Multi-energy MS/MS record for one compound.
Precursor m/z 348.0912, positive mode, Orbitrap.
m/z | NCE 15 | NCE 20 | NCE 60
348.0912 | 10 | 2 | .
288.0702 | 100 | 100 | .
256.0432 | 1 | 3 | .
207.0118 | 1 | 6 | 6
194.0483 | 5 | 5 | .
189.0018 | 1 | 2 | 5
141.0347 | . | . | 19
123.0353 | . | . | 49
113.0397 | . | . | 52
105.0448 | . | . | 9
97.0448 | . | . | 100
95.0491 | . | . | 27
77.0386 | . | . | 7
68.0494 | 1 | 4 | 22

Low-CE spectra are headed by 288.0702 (C12H15FNO4S+); high-CE spectra are headed by 97.0448 (C6H6F+).
{"adduct": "[M+H]+", "formula": "C14H18FNO6S", "smiles": "COC(=O)C1CC(OC)CN1S(=O)(=O)c1cc(F)ccc1OC"}
